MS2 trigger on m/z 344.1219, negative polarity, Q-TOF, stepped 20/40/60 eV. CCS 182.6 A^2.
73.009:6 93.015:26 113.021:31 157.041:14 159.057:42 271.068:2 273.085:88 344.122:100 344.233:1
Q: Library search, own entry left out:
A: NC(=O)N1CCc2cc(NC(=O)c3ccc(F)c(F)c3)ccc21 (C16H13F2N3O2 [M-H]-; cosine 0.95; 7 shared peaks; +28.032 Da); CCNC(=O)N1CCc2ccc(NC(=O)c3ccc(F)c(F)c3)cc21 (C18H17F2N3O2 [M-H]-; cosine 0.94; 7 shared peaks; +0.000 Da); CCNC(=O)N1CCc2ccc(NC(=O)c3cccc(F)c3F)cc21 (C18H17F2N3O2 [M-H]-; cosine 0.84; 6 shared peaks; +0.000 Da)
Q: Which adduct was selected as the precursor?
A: [M-H]-
Q: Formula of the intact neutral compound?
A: C18H17F2N3O2
Q: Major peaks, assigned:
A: 273.085 C15H11F2N2O-, 159.057 C9H7N2O-, 157.041 C9H5N2O-, 113.021 C6H3F2-
Q: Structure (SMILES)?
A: c1c(F)cc(F)cc1C(=O)Nc1ccc2c(c1)N(C(=O)NCC)CC2
